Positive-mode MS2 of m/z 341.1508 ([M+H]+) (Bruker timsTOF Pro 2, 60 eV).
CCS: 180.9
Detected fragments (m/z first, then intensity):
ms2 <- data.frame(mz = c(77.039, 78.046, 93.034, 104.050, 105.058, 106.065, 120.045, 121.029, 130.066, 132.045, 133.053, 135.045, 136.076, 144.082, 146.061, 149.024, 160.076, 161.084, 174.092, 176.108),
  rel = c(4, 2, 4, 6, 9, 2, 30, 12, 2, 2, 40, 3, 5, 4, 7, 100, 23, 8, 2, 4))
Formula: C19H20N2O4
Fragments: 160.076 C10H10NO+; 149.024 C8H5O3+; 133.053 C8H7NO+; 121.029 C7H5O2+; 120.045 C7H6NO+
Diagnostic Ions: 77.039 = phenyl
Smiles: COc1ccccc1N1CCC(NC(=O)c2cccc3c2OCO3)C1
